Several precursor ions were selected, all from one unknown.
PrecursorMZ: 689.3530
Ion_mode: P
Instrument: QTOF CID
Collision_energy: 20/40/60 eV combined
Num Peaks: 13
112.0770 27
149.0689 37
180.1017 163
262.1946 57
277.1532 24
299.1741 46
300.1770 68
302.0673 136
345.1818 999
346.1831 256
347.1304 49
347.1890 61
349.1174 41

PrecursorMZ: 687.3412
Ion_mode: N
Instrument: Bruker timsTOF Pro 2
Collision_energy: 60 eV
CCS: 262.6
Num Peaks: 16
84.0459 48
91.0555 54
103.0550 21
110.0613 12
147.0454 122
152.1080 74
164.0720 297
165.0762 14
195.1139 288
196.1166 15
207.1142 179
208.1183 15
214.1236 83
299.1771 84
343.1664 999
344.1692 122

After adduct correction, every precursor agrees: 344.1729 from 689.3530 as [2M+H]+, 344.1742 from 687.3412 as [2M-H]-.
Question: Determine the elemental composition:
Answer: C19H24N2O4
Question: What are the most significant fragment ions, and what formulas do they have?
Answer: from the [2M-H]- precursor, 343.1664 C19H23N2O4-; 207.1142 C11H15N2O2-; 195.1139 C10H15N2O2-; 164.0720 C9H10NO2-; 147.0454 C9H7O2-
Question: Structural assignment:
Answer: C(=O)(C1CC1)N1CCC(C(=O)NC(Cc2ccccc2)C(=O)O)CC1
Question: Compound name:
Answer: 2-[(1-cyclopropanecarbonylpiperidin-4-yl)formamido]-3-phenylpropanoic acid
